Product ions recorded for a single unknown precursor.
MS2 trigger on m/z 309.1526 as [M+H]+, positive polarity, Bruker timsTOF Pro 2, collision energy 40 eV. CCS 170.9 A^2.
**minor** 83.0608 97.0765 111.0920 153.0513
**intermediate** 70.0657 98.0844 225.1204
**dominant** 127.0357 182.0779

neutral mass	308.1449
precursor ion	C15H19F2N4O+
fragments	225.1204 C12H15F2N2+; 182.0779 C10H10F2N+; 127.0357 C7H5F2+
formula	C15H18F2N4O
rdbe	8
groups	tertiary amine; benzene ring; piperazine; aryl fluoride
name	4-[(2,3-difluorophenyl)methyl]-1-methyl-2-(3-methyl-1,2,4-oxadiazol-5-yl)piperazine
smiles	Cc1noc(C2CN(Cc3cccc(F)c3F)CCN2C)n1
